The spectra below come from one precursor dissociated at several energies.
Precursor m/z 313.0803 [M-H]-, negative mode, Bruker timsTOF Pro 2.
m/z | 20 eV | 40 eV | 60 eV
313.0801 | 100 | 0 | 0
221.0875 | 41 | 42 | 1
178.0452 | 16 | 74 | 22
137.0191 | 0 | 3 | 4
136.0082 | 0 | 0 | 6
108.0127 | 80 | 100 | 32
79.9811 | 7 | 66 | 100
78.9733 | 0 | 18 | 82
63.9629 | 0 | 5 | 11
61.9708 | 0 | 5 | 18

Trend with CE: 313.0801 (C12H17N4O2S2-) dominant early, 79.9811 (H2NO2S-) dominant late.
Can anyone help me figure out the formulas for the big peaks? 221.0875 C10H13N4S-; 178.0452 C8H8N3S-; 108.0127 C2H6NO2S-; 79.9811 H2NO2S-; 78.9733 HNO2S-; 63.9629 O2S-; 61.9708 NOS-. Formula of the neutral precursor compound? C12H18N4O2S2. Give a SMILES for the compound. CCS(=O)(=O)NCCNc1nc(C)nc2scc(C)c12.
